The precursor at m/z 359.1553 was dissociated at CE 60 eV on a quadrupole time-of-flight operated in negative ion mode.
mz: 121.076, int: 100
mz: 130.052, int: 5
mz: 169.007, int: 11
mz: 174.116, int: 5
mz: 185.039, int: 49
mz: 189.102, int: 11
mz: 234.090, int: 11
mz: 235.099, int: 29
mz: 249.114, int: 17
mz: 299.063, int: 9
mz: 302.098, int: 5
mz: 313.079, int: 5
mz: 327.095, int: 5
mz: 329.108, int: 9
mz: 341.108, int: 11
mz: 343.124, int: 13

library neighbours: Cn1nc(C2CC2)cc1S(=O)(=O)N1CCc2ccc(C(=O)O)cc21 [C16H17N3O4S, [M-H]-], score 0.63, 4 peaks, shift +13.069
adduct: [M-H]-
candidate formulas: C26H20N2 (-0.2 ppm), C18H24N4O2S (+1.6 ppm), C17H28O6S (+5.3 ppm), C14H24N4O7 (-5.3 ppm), C14H26F2O8 (+8.3 ppm); 75 CHNOPSFCl formulas within 10 ppm
formula: C18H24N4O2S
fragments: 343.124 C17H19N4O2S-, 329.108 C16H17N4O2S-, 302.098 C15H16N3O2S-, 185.039 C7H9N2O2S-, 174.116 C11H14N2-, 169.007 C6H5N2O2S-, 121.076 C7H9N2-
name: 6-(dimethylamino)-N-(2-propyl-2,3-dihydro-1H-isoindol-4-yl)pyridine-3-sulfonamide
smiles: CCCN1Cc2cccc(NS(=O)(=O)c3ccc(N(C)C)nc3)c2C1
